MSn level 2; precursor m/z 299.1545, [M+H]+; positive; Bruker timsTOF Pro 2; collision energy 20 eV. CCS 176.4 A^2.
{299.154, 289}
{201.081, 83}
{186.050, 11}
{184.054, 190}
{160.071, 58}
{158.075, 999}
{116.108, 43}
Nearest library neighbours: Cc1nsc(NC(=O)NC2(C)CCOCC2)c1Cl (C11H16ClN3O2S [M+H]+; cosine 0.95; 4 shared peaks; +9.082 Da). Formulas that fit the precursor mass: C10H23FN4O3S (-0.9 ppm), C13H22N4O2S (+2.9 ppm), C10H21ClF2N6 (-4.0 ppm), C10H26N4O2S2 (-8.4 ppm), C17H24ClFO (-9.2 ppm); 27 CHNOPSFCl formulas within 10 ppm. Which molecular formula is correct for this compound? C13H22N4O2S. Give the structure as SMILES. C(c1nnc(NC(=O)NC2(C)CCOCC2)s1)C(C)C. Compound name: 1-(4-methyloxan-4-yl)-3-[5-(2-methylpropyl)-1,3,4-thiadiazol-2-yl]urea.
